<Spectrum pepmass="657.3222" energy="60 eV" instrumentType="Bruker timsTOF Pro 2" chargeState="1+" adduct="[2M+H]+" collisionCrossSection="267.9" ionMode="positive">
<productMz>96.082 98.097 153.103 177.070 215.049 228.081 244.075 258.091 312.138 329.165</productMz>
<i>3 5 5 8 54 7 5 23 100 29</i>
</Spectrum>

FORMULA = C14H24N4O3S
SMILES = NCC1CCCCN1S(=O)(=O)c1cnn(C2CCOCC2)c1
